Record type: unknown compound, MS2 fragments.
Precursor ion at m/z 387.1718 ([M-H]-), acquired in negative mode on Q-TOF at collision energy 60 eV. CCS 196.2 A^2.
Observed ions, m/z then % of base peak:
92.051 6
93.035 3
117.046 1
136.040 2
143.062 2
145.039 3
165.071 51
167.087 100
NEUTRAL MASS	388.1787
FORMULA	C24H24N2O3
RDBE	14
SMILES	CC(NC(=O)c1ccccc1OCC(N)=O)C(c1ccccc1)c1ccccc1
